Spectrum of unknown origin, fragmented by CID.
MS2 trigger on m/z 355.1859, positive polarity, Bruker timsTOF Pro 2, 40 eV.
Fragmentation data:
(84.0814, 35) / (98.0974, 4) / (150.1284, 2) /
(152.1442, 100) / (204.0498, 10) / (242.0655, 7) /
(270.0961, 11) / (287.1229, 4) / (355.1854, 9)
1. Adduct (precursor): [M+H]+
2. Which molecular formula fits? C16H21F3N6
3. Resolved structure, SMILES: FC(F)(F)c1nc(NC2CCN(C3CCCC3)CC2)c2nc[nH]c2n1
